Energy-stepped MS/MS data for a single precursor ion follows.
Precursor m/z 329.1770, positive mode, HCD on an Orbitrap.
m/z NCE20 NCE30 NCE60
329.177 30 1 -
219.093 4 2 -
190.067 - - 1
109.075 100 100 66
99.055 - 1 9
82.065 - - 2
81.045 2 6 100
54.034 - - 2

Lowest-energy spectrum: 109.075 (C6H9N2+) on top. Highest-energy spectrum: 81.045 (C4H5N2+) on top.
Ion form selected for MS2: [M+H]+. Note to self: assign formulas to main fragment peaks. 109.075 C6H9N2+, 81.045 C4H5N2+. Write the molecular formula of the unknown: C18H21FN4O. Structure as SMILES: CCn1nccc1CN1CCC(c2noc3cc(F)ccc23)CC1.
